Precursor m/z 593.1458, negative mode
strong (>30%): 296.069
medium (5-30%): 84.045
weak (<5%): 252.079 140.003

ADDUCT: [2M-H]-
FORMULA: C14H16ClNO4
PRECURSOR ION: C28H31Cl2N2O8-
FRAGMENTS: 296.069 C14H15ClNO4-, 252.079 C13H15ClNO2-, 84.045 C4H6NO-
SMILES: c1cc(CCNC(=O)C2(C(=O)O)CC2)c(Cl)cc1OC
INSTRUMENT: Bruker timsTOF Pro 2
COLLISION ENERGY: 40 eV
CCS: 228.7
